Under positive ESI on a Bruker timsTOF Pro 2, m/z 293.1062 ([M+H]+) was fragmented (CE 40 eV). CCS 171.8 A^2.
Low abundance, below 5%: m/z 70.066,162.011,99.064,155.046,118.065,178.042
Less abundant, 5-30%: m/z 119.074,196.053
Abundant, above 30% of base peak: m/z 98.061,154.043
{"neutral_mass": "292.0979", "precursor_ion": "C15H18ClN2O2+", "fragments": "196.053 C10H11ClNO+, 154.043 C8H9ClN+, 119.074 C8H9N+, 98.061 C5H8NO+, 70.066 C4H8N+", "formula": "C15H17ClN2O2", "rdbe": "8", "groups": "amide, lactam, benzene ring, aryl chloride", "smiles": "O=C1CCCC(CC(=O)N2CCc3ccc(Cl)cc32)N1"}
